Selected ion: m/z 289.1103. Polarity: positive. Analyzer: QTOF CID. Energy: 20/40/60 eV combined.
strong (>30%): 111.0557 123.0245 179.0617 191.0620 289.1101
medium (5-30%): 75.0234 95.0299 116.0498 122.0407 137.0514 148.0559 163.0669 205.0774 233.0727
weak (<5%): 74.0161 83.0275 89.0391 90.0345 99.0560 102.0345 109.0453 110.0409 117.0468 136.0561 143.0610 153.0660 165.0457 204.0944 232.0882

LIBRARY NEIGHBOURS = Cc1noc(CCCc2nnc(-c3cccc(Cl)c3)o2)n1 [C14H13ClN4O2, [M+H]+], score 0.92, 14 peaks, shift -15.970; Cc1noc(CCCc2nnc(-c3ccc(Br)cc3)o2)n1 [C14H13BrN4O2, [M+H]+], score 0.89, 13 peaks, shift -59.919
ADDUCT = [M+H]+
CANDIDATE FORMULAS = C14H13FN4O2 (+2.7 ppm), C12H18FN2O3P (-3.1 ppm), C8H15F3N4O4 (-5.3 ppm), C9H20O10 (-9.1 ppm); 38 CHNOPSFCl formulas within 10 ppm
FORMULA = C14H13FN4O2
PRECURSOR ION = C14H14FN4O2+
FRAGMENTS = 205.0774 C11H10FN2O+, 191.0620 C10H8FN2O+, 179.0617 C9H8FN2O+, 163.0669 C9H8FN2+, 137.0514 C7H6FN2+, 111.0557 C5H7N2O+, 95.0299 C6H4F+, 75.0234 C6H3+
SMILES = Cc1noc(CCCc2nnc(-c3ccccc3F)o2)n1
